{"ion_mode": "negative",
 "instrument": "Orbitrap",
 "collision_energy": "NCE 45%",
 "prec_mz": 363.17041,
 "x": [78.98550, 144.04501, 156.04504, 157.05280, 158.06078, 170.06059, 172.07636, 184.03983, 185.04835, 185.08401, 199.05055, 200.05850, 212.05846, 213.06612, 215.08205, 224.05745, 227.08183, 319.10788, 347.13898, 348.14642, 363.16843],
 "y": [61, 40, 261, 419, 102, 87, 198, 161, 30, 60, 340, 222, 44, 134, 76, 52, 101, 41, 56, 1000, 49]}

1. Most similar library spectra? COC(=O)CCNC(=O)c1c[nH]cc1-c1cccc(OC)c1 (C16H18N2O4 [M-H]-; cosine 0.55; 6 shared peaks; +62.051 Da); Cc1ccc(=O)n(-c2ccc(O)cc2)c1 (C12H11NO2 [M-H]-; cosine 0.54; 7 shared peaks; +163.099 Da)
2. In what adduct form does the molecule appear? [M-H]-
3. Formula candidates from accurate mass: C17H33ClN2S2 (+0.9 ppm), C12H22F2N8O3 (-1.7 ppm), C22H24N2O3 (-2.8 ppm), C9H23F3N8O4 (-4.8 ppm); 29 CHNOPSFCl formulas within 5 ppm
4. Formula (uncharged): C22H24N2O3
5. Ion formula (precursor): C22H23N2O3-
6. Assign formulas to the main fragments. 348.14642 C21H20N2O3-, 199.05055 C11H7N2O2-, 157.05280 C10H7NO-
7. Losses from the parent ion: CH3 (a methyl radical) to 348.14642
8. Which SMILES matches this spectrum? CCOc1ccccc1CCNC(=O)C=Cc1c[nH]c2c(OC)cccc12
